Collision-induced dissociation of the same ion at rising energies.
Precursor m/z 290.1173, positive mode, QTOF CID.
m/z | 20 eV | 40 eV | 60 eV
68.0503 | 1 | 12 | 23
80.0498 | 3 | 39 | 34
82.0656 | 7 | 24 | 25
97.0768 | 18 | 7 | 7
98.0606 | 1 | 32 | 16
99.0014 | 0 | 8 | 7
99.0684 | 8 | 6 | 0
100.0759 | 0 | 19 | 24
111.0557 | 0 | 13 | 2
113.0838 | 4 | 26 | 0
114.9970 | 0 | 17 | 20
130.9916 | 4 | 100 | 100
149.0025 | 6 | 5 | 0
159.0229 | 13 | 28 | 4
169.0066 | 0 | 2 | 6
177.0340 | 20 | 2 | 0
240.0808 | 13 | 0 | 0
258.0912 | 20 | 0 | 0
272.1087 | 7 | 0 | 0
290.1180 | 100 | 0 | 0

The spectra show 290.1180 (C11H20N3O4S+) as the strongest signal at low energy, with 130.9916 (C3H3N2O2S+) taking its place at high energy.
What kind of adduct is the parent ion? [M+H]+. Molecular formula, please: C11H19N3O4S. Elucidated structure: O=S(=O)(c1ccnn1CC)N1CC(OC)CC1CO. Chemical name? [(2S,4R)-1-[(1-ethyl-1H-pyrazol-5-yl)sulfonyl]-4-methoxypyrrolidin-2-yl]methanol.
